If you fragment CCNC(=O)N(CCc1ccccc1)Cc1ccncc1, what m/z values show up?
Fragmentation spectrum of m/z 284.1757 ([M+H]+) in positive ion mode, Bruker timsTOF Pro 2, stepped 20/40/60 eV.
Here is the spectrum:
211.1237 (100, C14H15N2+), 120.0688 (87, C7H8N2+), 284.1768 (76, C17H22N3O+), 119.0609 (50, C7H7N2+), 93.0578 (35, C6H7N+), 80.0502 (6, C5H6N+), 105.0705 (5, C8H9+), 107.0609 (4, C6H7N2+)
